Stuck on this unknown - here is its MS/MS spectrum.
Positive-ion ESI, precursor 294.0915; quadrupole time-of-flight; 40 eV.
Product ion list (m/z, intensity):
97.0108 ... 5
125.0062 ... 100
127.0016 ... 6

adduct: [M+H]+
formula: C13H15N3O3S
groups: amide; morpholine; thiophene
smiles: s1c(C)ccc1C(=O)N1CCOCC1c1nc(C)no1
